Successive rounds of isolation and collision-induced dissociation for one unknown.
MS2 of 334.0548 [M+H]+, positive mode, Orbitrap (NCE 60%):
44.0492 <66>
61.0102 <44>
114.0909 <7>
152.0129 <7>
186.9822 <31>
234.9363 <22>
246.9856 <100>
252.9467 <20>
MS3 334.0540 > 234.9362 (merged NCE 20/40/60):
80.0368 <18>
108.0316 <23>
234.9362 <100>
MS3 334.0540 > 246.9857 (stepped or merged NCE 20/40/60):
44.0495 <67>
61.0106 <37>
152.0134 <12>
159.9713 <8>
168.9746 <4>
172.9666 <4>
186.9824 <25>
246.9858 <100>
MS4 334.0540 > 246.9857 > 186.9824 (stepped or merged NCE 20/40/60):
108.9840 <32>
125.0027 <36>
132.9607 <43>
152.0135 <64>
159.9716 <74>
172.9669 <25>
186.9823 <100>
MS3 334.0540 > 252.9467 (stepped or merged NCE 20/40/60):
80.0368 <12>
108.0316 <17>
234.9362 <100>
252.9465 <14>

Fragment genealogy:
C13H18Cl2N3OS+ -(C4H9NO)-> C9H9Cl2N2S+ -(C2H4S)-> C7H5Cl2N2+
From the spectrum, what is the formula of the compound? C13H17Cl2N3OS
SMILES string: S=C(NCCN1CCOCC1)Nc1ccc(Cl)c(Cl)c1
Best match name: N-(3,4-dichlorophenyl)-N'-[2-(4-morpholinyl)ethyl]thiourea
